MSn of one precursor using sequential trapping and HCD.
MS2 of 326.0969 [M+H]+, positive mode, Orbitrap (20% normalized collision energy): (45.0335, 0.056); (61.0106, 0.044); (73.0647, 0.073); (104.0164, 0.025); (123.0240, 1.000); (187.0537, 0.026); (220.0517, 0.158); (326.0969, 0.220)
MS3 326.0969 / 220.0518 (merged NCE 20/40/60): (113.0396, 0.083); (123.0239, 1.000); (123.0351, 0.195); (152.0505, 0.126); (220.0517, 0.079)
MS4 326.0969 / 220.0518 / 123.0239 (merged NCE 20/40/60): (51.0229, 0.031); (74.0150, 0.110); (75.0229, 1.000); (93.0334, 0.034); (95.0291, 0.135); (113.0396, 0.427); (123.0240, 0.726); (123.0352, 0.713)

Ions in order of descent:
C14H17FN3O3S+, minus C4H10OS gives C10H7FN3O2+, minus C3H3N3O gives C7H4FO+
Question: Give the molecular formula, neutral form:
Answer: C14H16FN3O3S
Question: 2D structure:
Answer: CCOCCSc1nnc(CNC(=O)c2ccc(F)cc2)o1
